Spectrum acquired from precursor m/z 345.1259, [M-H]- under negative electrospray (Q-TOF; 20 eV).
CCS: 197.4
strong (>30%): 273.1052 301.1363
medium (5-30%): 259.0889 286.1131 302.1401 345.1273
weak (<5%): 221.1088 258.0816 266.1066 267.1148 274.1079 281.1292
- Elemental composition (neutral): C18H19FN2O4
- Composition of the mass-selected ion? C18H18FN2O4-
- Product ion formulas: 301.1363 C17H18FN2O2-; 286.1131 C16H15FN2O2-; 281.1292 C17H17N2O2-; 273.1052 C15H14FN2O2-; 259.0889 C14H12FN2O2-
- Observed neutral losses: CO2 (carbon dioxide) to 301.1363
- Unsaturation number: 10
- Which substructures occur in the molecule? carboxylic acid, methoxy, benzene ring, pyrimidine, aryl fluoride
- Report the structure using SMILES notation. OC(=O)c1cnc(C=Cc2cc(OC)c(OC)cc2F)nc1C(C)C
